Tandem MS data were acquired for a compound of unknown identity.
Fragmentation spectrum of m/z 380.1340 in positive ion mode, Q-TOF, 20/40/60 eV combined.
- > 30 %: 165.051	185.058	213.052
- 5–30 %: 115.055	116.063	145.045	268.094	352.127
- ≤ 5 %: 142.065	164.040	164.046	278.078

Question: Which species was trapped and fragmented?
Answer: [M+H]+
Question: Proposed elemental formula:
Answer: C17H16F3N5O2
Question: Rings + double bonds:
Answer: 11
Question: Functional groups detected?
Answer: amide, benzene ring, trifluoromethyl
Question: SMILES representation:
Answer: NC(=O)c1cn(C2CN(C(=O)C3(c4cccc(C(F)(F)F)c4)CC3)C2)nn1
